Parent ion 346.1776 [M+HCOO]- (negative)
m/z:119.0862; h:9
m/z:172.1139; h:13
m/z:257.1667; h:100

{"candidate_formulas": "C10H23N9S (-1.0 ppm), C17H23N3O2 (+1.2 ppm), C14H27ClF3N (+3.3 ppm), C15H28NO3P (-4.3 ppm); 15 CHNOPSFCl formulas within 10 ppm", "formula": "C17H23N3O2", "fragments": "257.1667 C16H21N2O-; 172.1139 C12H14N-; 119.0862 C9H11-", "smiles": "CC1(C)CCC(NC(=O)C2(NC(N)=O)CC2)c2ccccc21", "name": "1-(carbamoylamino)-N-(4,4-dimethyl-1,2,3,4-tetrahydronaphthalen-1-yl)cyclopropane-1-carboxamide", "instrument": "Bruker timsTOF Pro 2", "collision_energy": "40 eV", "ccs": "183.3"}
